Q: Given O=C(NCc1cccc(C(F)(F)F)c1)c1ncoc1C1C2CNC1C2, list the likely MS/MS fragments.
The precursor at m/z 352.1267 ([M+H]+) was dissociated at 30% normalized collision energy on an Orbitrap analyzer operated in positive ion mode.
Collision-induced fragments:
68.0492 (999), 73.0644 (63), 150.0549 (68), 152.0818 (506), 159.0417 (946), 173.0575 (167), 177.0661 (304), 186.0714 (70), 226.0848 (68), 242.0793 (61), 285.0859 (92), 312.1155 (118), 352.1284 (210)
